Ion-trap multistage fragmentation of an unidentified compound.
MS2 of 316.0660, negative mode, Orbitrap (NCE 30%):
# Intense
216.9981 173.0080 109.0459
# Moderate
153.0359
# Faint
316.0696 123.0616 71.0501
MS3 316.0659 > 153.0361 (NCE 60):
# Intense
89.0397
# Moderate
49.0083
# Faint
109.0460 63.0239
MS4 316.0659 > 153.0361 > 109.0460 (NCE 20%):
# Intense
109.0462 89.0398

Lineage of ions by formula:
C13H15FNO5S- -(C5H9NO3S)-> C8H6FO2- -(CO2)-> C7H6F-
Adduct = [M-H]-
Formula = C13H16FNO5S
Name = 3-[(3-ethyl-3-hydroxyazetidin-1-yl)sulfonyl]-5-fluoro-4-methylbenzoic acid
Smiles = CCC1(O)CN(S(=O)(=O)c2cc(C(=O)O)cc(F)c2C)C1
